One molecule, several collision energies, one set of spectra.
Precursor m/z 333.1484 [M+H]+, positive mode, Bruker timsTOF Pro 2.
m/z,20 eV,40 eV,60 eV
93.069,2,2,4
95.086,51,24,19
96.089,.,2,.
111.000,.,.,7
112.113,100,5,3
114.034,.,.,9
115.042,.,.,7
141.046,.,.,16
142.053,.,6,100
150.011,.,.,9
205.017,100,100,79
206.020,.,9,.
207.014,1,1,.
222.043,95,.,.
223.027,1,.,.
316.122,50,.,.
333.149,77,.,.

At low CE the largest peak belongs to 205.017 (C10H6ClN2O+); by high CE, 142.053 (C9H6N2+) is largest.
{"formula": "C17H21ClN4O", "smiles": "NCC1CCC(NC(=O)c2ccn(-c3ccc(Cl)cc3)n2)CC1", "name": "1-(4-chlorophenyl)-N-[(1r,4r)-4-(aminomethyl)cyclohexyl]-1H-pyrazole-3-carboxamide"}
